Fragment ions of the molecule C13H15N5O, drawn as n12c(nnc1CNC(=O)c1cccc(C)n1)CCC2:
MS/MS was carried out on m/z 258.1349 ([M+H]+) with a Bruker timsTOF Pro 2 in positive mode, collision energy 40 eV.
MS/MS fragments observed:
65.039 5
67.055 3
68.050 4
92.050 100 C6H6N+
94.066 9 C6H8N+
110.072 17 C5H8N3+
120.045 22 C7H6NO+
122.072 76 C6H8N3+
149.071 9 C8H9N2O+
165.077 9 C7H9N4O+
